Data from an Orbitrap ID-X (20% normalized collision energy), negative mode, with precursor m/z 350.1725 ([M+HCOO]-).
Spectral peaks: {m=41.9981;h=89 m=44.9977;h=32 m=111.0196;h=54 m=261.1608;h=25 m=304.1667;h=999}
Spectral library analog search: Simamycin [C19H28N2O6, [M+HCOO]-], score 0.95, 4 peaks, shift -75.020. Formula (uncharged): C16H23N3O3. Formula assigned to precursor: C17H24N3O5-. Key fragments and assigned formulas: 304.1667 C16H22N3O3-; 111.0196 C4H3N2O2-; 41.9981 CNO-. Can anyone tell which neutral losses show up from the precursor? CH2O2 (formic acid from the adduct) to 304.1667. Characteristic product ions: 41.9981 = cyanate. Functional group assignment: amide; pyrimidine. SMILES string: O=C(NCCn1ccc(=O)[nH]c1=O)C1CC1C1CCCCC1.
